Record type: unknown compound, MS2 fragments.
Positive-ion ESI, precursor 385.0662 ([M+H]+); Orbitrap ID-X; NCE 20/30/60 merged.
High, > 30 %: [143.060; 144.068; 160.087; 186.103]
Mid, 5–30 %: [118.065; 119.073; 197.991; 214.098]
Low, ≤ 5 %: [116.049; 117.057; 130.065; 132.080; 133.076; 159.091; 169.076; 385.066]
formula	C18H17BrN4O
smiles	CC(Nc1ccc(Br)cc1)C(=O)NN=Cc1c[nH]c2ccccc12
